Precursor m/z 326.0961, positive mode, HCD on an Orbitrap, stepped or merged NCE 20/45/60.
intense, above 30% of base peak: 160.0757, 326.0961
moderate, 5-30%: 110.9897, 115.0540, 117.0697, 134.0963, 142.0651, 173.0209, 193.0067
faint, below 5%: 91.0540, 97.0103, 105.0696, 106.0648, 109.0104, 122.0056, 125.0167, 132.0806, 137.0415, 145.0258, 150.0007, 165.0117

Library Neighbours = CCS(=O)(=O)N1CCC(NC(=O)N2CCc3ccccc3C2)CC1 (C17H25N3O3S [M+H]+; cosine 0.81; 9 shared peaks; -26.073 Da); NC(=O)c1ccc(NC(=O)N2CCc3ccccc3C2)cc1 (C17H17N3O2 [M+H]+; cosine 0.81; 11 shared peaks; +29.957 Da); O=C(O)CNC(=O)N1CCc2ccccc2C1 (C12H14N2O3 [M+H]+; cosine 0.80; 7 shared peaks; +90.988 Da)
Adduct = [M+H]+
Formula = C17H15N3O2S
Diagnostic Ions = 91.0540 = benzyl/tropylium
Smiles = O=C(Cc1nnc(-c2ccsc2)o1)N1CCc2ccccc2C1
Name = 1-(1,2,3,4-TETRAHYDROISOQUINOLIN-2-YL)-2-[5-(THIOPHEN-3-YL)-1,3,4-OXADIAZOL-2-YL]ETHAN-1-ONE
